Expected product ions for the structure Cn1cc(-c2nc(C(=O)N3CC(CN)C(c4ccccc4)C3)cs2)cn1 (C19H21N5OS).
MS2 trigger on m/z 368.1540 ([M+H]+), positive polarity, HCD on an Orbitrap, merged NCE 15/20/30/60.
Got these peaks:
below 5%: 129.0697; 160.1119; 221.0490; 117.0697; 205.0541; 158.0961. 5-30%: 164.0277; 91.0541; 131.0854; 194.0381; 128.0619; 209.0491; 56.9792. above 30% of base peak: 368.1532; 210.0333; 120.0555.
